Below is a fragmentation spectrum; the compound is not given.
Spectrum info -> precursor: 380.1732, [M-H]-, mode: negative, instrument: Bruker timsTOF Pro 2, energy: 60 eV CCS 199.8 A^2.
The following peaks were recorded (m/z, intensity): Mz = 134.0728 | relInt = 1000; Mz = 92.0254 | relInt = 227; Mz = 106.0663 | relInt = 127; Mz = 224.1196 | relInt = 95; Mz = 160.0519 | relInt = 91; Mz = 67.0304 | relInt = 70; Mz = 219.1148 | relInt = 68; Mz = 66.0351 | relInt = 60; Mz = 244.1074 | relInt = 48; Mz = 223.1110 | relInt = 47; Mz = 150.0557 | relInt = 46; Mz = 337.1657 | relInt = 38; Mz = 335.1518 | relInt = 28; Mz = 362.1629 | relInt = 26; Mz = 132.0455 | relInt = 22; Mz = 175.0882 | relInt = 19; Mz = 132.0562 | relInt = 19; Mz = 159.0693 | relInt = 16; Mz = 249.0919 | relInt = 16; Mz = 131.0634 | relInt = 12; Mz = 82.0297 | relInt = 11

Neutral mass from [M-H]-: 380.1732 + 1.0073 = 381.1805 Da.
Only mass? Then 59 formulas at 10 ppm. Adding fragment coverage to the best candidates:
C20H23N5O3 +1.0 ppm, 100%
C17H24FN5O4 -2.0 ppm, 99%
C15H24ClN9O +3.3 ppm, 100%
C14H24N9O2P +3.7 ppm, 100%
Rather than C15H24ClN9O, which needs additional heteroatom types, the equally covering C20H23N5O3 is selected (+1.0 ppm, RDBE 12).
Can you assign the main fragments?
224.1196 C14H14N3-, loss of C6H8N2O3
219.1148 C12H15N2O2-, loss of C8H7N3O
160.0519 C8H6N3O-, loss of C12H16N2O2
134.0728 C7H8N3-, loss of C13H14N2O3
106.0663 C7H8N-, loss of C13H14N4O3
92.0254 C4H2N3-, loss of C16H20N2O3
66.0351 C4H4N-, loss of C16H18N4O3
Give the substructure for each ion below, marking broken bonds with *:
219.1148 *Nc1ccc(C)c(C(=O)N2CCOCC2)c1
160.0519 *C(=O)c1cnc(C2CC2)nc1N
134.0728 *c1cnc(C2CC2)nc1N
106.0663 *Nc1ccc(C)c(*)c1
Compound: 4-amino-2-cyclopropyl-N-[4-methyl-3-(morpholine-4-carbonyl)phenyl]pyrimidine-5-carboxamide. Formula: C20H23N5O3. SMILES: N(C(=O)c1cnc(C2CC2)nc1N)c1ccc(C)c(C(=O)N2CCOCC2)c1.
